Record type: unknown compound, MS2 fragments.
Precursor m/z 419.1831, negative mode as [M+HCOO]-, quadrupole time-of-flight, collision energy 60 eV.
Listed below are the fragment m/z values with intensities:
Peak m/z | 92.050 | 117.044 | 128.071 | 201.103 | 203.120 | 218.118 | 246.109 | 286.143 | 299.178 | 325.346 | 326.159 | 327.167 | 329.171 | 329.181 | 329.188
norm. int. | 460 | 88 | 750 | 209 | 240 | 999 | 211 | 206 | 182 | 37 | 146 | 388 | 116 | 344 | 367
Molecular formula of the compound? C20H26N2O5
SMILES: CC1CC(C(=O)Nc2ccc(C(=O)N3CCC(C(=O)O)CC3)cc2)CCO1
